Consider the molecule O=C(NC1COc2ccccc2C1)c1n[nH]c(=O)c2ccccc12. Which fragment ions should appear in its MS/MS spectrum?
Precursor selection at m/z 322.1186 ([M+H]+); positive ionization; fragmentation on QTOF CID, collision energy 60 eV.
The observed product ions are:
105.071=100 <C8H9+>
90.034=85
77.039=53 <C6H5+>
103.055=51 <C8H7+>
79.055=33 <C6H7+>
102.035=28
130.029=26 <C8H4NO+>
145.041=23 <C8H5N2O+>
